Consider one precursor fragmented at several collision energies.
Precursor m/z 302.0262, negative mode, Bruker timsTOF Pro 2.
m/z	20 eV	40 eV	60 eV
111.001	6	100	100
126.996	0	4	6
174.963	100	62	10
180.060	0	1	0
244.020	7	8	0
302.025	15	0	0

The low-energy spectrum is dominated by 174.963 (C6H4ClO2S-), the high-energy spectrum by 111.001 (C6H4Cl-).
Question: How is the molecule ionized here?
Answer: [M-H]-
Question: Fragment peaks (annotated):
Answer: 174.963 C6H4ClO2S-; 111.001 C6H4Cl-
Question: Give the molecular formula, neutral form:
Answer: C12H14ClNO4S
Question: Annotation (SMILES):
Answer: O=C(O)CN(CC1CC1)S(=O)(=O)c1ccc(Cl)cc1
